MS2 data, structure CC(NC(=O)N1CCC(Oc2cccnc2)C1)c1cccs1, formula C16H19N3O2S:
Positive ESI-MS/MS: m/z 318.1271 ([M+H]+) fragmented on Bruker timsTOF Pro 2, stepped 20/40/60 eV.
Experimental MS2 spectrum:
111.0272	999	C6H7S+
208.1085	391	C10H14N3O2+
96.0452	325	C5H6NO+
191.0820	277	C10H11N2O2+
234.1240	188	C12H16N3O2+
120.0453	114	C7H6NO+
77.0389	89
163.0510	66	C8H7N2O2+
113.0234	50
70.0656	49	C4H8N+
113.0714	45	C5H9N2O+
67.0546	36
CCS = 163.9
